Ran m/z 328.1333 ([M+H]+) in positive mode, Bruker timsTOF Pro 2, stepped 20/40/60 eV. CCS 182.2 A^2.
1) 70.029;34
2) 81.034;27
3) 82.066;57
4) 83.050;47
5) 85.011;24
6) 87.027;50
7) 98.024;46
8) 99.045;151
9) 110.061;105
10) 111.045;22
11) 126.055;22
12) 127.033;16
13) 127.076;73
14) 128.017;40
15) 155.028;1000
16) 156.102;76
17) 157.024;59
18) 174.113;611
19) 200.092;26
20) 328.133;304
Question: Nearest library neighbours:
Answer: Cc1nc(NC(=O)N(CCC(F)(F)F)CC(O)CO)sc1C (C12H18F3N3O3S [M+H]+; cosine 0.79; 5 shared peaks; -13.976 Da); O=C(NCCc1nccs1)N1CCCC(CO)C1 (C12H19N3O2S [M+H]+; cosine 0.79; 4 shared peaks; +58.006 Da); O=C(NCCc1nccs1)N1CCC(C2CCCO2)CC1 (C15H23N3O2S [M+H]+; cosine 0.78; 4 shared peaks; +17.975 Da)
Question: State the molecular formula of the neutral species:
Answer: C14H21N3O4S
Question: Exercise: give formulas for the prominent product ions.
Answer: 174.113 C8H16NO3+, 156.102 C8H14NO2+, 155.028 C6H7N2OS+, 110.061 C6H8NO+, 99.045 C5H7O2+
Question: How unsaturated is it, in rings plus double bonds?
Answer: 6
Question: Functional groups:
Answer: ester; alcohol; urea; piperidine; thiazole
Question: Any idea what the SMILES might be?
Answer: CCOC(=O)C1(O)CCN(C(=O)Nc2nc(C)c(C)s2)CC1
